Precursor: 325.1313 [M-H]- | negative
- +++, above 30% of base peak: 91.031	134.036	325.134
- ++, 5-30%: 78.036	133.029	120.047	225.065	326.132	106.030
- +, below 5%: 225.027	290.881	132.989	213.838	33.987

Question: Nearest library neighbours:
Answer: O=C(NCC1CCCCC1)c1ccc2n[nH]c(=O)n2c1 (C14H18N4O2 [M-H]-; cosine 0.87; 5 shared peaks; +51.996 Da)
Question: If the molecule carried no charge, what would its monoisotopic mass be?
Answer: 326.1379
Question: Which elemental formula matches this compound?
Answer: C17H18N4O3
Question: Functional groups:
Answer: amide; methoxy; benzene ring; pyridine
Question: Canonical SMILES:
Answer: c1cc(C(CC)NC(=O)c2ccc3n[nH]c(=O)n3c2)ccc1OC
Question: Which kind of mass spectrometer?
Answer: Bruker timsTOF Pro 2
Question: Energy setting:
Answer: 40 eV
Question: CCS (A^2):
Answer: 194.4
